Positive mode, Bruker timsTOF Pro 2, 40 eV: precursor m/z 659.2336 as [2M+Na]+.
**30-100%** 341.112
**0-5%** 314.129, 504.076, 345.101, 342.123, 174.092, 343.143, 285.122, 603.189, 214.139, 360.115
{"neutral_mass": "318.1216", "formula": "C16H18N2O5", "fragments": "341.112 C16H18N2NaO5+", "smiles": "CC(C)CC(NC(=O)c1ccc2c(c1)C(=O)N(C)C2=O)C(=O)O"}
